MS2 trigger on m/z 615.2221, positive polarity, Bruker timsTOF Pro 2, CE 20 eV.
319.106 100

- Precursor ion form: [2M+Na]+
- Chemical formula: C17H16N2O3
- Key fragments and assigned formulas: 319.106 C17H16N2NaO3+
